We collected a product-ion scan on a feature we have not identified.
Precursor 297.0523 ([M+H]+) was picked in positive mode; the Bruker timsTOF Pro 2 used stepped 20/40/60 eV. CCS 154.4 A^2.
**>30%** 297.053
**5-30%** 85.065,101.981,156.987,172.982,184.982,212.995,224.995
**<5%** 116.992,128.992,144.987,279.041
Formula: C10H11F3N2O3S
Smiles: FC(F)(F)c1nc(NCC2CCCO2)sc1C(=O)O
